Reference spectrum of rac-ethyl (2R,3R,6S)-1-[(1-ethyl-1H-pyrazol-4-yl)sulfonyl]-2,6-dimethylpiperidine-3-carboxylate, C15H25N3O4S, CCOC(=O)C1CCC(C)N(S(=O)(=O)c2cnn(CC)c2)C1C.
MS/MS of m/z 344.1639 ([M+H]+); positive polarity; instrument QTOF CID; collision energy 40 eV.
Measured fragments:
strong (>30%): 159.023
medium (5-30%): 95.086 161.020
weak (<5%): 70.065 84.081 111.056 112.113 123.081 130.992 142.087 156.103 170.118 176.119 177.033 184.134 202.064
Ion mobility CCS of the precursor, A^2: 175.2
